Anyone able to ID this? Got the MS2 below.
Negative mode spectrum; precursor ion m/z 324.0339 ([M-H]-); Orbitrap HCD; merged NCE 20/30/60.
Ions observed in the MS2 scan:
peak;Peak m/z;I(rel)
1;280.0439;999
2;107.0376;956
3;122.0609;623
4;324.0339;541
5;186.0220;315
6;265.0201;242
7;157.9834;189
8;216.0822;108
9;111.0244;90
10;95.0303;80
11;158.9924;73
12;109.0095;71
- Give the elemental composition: C14H12FNO5S
- Tentative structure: COc1ccccc1NS(=O)(=O)c1cc(C(=O)O)ccc1F
